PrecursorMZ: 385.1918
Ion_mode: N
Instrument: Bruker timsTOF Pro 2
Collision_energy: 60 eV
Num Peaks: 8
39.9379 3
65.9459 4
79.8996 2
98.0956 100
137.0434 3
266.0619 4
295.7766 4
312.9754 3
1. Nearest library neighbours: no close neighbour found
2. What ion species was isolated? [M+HCOO]-
3. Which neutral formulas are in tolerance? C16H28N4O2S (+0.9 ppm), C9H28N10S2 (-1.1 ppm), C13H27ClF2N6 (-5.2 ppm), C16H25FN4O3 (+7.4 ppm), C19H30FO2P (-9.3 ppm); 34 CHNOPSFCl formulas within 10 ppm
4. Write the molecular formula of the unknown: C16H28N4O2S
5. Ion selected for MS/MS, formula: C17H29N4O4S-
6. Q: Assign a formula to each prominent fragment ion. 98.0956 C6H12N-
7. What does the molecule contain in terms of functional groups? methoxy; urea; piperidine; thiazole
8. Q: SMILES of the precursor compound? O=C(NCC(OC)C(C)(C)C)NC1CCN(c2nccs2)CC1
9. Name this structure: 3-(2-methoxy-3,3-dimethylbutyl)-1-[1-(1,3-thiazol-2-yl)piperidin-4-yl]urea
